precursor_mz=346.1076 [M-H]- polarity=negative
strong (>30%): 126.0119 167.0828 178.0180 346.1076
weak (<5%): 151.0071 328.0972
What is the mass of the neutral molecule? 347.1149
Which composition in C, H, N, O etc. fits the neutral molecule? C16H18ClN5O2
What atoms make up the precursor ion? C16H17ClN5O2-
What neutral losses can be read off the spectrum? H2O (water) to 328.0972
Notes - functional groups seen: amide, benzene ring, aryl chloride
Please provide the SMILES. C(N)(=O)C1(NC(=O)c2cnn(-c3ccc(Cl)cc3)n2)CCCCC1
Instrument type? Orbitrap ID-X
Which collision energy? 20% (normalized)
